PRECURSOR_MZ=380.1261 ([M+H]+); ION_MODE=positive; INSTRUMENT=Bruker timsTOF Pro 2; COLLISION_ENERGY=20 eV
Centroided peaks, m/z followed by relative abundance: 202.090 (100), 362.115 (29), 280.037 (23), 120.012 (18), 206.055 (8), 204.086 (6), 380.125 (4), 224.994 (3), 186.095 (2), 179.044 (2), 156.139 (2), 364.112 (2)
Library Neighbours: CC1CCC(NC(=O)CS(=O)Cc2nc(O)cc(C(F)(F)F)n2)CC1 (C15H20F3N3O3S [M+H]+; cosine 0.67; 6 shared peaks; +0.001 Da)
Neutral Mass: 379.1177
Formula: C15H20F3N3O3S
Fragments: 362.115 C15H19F3N3O2S+; 280.037 C9H9F3N3O2S+; 120.012 C3H6NO2S+
Neutral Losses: H2O (water) to 362.115
Smiles: CN(C(=O)CS(=O)Cc1nc(O)cc(C(F)(F)F)n1)C1CCCCC1
